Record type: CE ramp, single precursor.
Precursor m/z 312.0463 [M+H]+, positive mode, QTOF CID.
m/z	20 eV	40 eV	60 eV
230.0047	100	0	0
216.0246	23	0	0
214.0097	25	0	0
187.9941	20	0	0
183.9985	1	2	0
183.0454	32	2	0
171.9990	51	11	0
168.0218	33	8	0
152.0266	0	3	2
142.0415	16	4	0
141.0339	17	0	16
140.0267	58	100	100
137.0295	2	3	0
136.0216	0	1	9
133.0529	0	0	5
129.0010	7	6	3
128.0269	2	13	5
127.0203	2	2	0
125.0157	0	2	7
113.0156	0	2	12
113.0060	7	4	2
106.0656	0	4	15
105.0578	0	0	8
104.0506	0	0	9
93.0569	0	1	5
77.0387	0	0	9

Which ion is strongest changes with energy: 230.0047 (C9H9ClNO2S+) at the low end, 140.0267 (C7H7ClN+) at the high end.
{"formula": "C14H14ClNO3S", "smiles": "Cc1cc(Cl)ccc1NC(=O)CS(=O)c1ccoc1C", "name": "N-(4-chloro-2-methylphenyl)-2-[(2-methylfuran-3-yl)sulfinyl]acetamide"}
